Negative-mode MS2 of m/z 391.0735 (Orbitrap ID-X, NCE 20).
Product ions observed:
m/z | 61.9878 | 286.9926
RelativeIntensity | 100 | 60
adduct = [M+Cl]-
candidate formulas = C18H17ClN4O2 (+0.3 ppm), C11H16F4N6OS (-0.4 ppm), C12H21FN2O7S (-3.5 ppm); 55 CHNOPSFCl formulas within 5 ppm
formula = C18H17ClN4O2
groups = amide; methoxy; benzene ring; aryl chloride
smiles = c1(OC)cc(Cl)cc(C(=O)NCCc2cnn(-c3ccccc3)n2)c1
